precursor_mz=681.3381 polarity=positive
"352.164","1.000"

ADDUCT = [2M+Na]+
FORMULA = C18H23N3O3
INSTRUMENT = Bruker timsTOF Pro 2
COLLISION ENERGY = 20 eV
CCS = 252.4
